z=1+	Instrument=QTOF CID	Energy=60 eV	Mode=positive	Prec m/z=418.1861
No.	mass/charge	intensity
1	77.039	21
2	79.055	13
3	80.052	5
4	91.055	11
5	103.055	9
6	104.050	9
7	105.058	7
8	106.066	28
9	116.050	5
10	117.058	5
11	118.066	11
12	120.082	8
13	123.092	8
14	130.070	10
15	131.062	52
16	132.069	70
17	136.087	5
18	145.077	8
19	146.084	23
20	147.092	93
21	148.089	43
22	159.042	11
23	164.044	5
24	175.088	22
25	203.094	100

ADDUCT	[M+H]+
FORMULA	C21H22F3N5O
NAME	1',3',5'-trimethyl-N-[(1r,3r)-3-[4-(trifluoromethyl)phenyl]cyclobutyl]-1H,1'H-[3,4'-bipyrazole]-5-carboxamide
SMILES	Cc1nn(C)c(C)c1-c1cc(C(=O)NC2CC(c3ccc(C(F)(F)F)cc3)C2)[nH]n1
